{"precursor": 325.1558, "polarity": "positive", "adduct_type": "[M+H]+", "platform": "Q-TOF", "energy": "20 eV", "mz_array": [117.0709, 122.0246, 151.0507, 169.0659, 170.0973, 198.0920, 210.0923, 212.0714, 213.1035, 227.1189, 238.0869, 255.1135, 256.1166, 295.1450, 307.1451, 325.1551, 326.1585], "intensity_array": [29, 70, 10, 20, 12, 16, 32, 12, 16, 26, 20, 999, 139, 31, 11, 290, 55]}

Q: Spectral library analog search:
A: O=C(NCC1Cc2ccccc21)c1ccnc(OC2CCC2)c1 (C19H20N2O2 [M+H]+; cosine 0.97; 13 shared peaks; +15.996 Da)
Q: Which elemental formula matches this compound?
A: C19H20N2O3
Q: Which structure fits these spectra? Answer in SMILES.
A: C1(CNC(=O)c2ccnc(OC3CCOC3)c2)Cc2ccccc21
